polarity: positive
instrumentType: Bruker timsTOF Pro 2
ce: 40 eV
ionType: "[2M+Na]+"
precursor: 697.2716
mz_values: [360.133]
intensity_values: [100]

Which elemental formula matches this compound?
C19H19N3O3
